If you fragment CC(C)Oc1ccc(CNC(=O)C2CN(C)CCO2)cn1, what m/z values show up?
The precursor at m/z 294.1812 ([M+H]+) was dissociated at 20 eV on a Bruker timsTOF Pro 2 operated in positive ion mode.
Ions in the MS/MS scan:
100.0763 : 4% = C5H10NO+; 108.0448 : 48% = C6H6NO+; 145.0976 : 59% = C6H13N2O2+; 150.0917 : 9% = C9H12NO+; 157.0979 : 3% = C7H13N2O2+; 252.1348 : 100% = C12H18N3O3+; 294.1820 : 24% = C15H24N3O3+
Ion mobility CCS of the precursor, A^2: 178.8
